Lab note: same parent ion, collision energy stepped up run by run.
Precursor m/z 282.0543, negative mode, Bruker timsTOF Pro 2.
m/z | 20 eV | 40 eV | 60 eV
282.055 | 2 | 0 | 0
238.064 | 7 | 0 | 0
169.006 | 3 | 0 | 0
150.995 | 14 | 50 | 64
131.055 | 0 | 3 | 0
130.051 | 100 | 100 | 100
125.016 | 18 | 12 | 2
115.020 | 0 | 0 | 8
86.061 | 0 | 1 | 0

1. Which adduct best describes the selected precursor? [M-H]-
2. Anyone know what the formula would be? C13H14ClNO4
3. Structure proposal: O=C(O)C1COCCN1C(=O)Cc1cccc(Cl)c1
4. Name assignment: 4-[2-(3-chlorophenyl)acetyl]morpholine-3-carboxylic acid
